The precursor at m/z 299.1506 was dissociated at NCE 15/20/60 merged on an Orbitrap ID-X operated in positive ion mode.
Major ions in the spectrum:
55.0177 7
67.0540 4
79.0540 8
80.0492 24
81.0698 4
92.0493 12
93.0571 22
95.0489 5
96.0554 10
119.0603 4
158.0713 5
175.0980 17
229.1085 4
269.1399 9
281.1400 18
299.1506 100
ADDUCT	[M+H]+
NEUTRAL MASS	298.1430
PRECURSOR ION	C16H19N4O2+
FRAGMENTS	281.1400 C16H17N4O+, 175.0980 C9H11N4+, 93.0571 C6H7N+, 92.0493 C6H6N+, 80.0492 C5H6N+
NEUTRAL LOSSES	H2O (water) to 281.1400
FORMULA	C16H18N4O2
RDBE	10
GROUPS	amide, pyridine, pyrazole
SMILES	C1(C(=O)Nc2cnn(Cc3ccncc3)c2)CC12CCOC2
